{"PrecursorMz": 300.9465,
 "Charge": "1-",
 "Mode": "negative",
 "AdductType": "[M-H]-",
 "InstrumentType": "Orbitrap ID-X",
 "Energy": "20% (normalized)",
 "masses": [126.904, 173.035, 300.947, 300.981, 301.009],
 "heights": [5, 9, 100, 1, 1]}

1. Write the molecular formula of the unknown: C9H7IN2O2
2. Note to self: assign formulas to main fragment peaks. 173.035 C9H5N2O2-; 126.904 I-
3. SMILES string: COC(=O)c1cc2[nH]ncc2cc1I
